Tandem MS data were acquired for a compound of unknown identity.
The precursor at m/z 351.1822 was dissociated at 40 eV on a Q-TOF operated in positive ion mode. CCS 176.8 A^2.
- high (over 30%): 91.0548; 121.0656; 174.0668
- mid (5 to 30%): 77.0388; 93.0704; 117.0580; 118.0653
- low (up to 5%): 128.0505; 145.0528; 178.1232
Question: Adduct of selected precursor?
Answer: [M+H]+
Question: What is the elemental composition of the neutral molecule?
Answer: C20H22N4O2
Question: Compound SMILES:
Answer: COc1ccccc1CN(Cc1c(O)nnn1-c1ccccc1)C1CC1
